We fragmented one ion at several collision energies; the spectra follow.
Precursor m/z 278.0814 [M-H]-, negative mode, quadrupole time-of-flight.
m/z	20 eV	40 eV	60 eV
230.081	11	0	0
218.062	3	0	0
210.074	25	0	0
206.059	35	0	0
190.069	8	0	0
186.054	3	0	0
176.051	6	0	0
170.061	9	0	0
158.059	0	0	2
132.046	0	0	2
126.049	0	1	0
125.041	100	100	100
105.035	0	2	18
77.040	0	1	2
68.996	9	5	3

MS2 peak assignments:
210.074 C11H10F2NO-; 206.059 C9H8F4N-; 125.041 C7H6FO-; 105.035 C7H5O-
So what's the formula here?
C12H13F4NO2
Give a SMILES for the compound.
Cc1ccc(F)c(OC(C)C(=O)NCC(F)(F)F)c1
